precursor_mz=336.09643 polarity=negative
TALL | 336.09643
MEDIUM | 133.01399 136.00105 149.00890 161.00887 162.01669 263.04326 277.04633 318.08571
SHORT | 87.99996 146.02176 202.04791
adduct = [M-H]-
candidate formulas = C16H14F3N3O2 (-0.3 ppm), C11H20N3O7P (-0.5 ppm), C7H16F4N7O2P (-0.6 ppm), C10H20Cl2F3N5 (-3.2 ppm); 38 CHNOPSFCl formulas within 5 ppm
formula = C16H14F3N3O2
neutral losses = H2O (water) to 318.08571
smiles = c1c(C(F)(F)F)c[nH]c(=O)c1C(=O)N(Cc1ccccn1)C1CC1
instrument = Orbitrap ID-X
collision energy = NCE 20/45/60 merged
